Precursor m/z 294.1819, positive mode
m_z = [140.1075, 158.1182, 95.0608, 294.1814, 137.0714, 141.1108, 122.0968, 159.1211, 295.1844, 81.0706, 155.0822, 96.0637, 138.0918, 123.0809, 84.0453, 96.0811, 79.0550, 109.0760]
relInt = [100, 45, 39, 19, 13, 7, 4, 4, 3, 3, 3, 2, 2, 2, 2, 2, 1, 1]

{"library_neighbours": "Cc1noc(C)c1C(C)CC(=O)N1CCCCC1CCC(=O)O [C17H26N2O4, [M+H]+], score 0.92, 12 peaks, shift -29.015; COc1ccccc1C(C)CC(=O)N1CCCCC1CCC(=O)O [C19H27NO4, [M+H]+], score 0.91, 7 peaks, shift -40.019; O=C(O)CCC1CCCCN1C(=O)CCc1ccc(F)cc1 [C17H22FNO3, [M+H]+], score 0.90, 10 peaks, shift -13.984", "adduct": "[M+H]+", "formula": "C15H23N3O3", "fragments": "158.1182 C8H16NO2+; 140.1075 C8H14NO+; 137.0714 C7H9N2O+; 122.0968 C8H12N+; 95.0608 C5H7N2+", "smiles": "N1(C(=O)CCc2cnn(C)c2)CCCCC1CCC(=O)O", "instrument": "Bruker timsTOF Pro 2", "collision_energy": "20/40/60 eV combined", "ccs": "166.0"}
